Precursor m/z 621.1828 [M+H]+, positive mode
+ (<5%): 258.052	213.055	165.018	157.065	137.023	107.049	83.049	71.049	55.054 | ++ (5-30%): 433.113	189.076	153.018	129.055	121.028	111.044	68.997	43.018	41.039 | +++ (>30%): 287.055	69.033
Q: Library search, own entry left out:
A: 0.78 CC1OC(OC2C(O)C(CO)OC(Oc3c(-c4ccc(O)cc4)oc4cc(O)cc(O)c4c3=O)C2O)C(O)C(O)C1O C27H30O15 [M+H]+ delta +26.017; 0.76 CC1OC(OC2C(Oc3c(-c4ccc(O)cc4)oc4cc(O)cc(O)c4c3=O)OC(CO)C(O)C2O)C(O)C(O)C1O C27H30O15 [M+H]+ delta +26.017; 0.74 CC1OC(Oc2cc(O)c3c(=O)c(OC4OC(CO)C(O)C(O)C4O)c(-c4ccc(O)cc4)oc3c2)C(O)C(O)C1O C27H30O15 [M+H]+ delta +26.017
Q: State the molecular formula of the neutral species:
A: C29H32O15
Q: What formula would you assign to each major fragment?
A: 287.055 C15H11O6+, 153.018 C7H5O4+, 69.033 C4H5O+
Q: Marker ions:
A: 153.018 = flavonoid A-ring RDA ion (1,3A+)
Q: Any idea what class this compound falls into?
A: Phenylpropanoids and polyketides > Flavonoids > Flavonoid glycosides
Q: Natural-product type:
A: Shikimates and Phenylpropanoids; Flavonoids
Q: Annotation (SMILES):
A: CC(=O)OC1C(C)OC(Oc2c(-c3ccc(O)cc3)oc3cc(OC4OC(C)C(O)C(O)C4O)cc(O)c3c2=O)C(O)C1O
Q: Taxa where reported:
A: Epimedium sutchuenense, Dryopteris crassirhizoma
Q: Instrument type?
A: Orbitrap ID-X, MSn scans merged into one pseudo-MS2
Q: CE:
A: merged NCE 15/20/40/60
